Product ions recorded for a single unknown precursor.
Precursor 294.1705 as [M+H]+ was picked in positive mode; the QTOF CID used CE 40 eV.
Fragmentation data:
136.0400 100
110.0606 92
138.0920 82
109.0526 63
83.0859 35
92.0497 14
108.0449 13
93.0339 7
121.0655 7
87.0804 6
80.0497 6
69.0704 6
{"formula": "C16H23NO4", "smiles": "CCOc1ccccc1NC(=O)CC(CC)(CC)C(=O)O"}
